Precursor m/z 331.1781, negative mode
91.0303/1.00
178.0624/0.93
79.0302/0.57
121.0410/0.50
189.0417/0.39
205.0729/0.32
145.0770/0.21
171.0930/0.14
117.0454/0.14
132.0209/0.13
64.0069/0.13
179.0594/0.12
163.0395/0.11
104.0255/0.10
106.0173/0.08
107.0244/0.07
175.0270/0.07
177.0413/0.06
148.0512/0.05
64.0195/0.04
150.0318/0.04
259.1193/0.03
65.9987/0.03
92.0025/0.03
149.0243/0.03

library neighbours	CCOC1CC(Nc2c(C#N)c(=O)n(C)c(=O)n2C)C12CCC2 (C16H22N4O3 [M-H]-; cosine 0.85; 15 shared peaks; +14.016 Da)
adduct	[M-H]-
formula	C17H24N4O3
smiles	C1C(Nc2c(C#N)c(=O)n(C)c(=O)n2C)C2(CCCC2)C1OCC
instrument	Bruker timsTOF Pro 2
collision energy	60 eV
ccs	183.4
